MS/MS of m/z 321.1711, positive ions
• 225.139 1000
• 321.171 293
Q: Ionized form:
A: [M+H]+
Q: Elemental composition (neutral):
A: C19H20N4O
Q: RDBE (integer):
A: 12
Q: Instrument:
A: Orbitrap ID-X
Q: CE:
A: NCE 20
